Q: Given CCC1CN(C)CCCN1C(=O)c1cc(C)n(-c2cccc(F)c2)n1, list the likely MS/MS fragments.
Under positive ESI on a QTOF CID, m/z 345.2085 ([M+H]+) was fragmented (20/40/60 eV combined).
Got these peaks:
strong (>30%): 345.209 [C19H26FN4O+] 203.062 [C11H8FN2O+]
medium (5-30%): 274.136 [C15H17FN3O+] 260.120 [C14H15FN3O+] 202.078 [C11H9FN3+] 160.044 [C9H5FN2+]
weak (<5%): 148.056 134.041 133.065
CCS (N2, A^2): 180.6
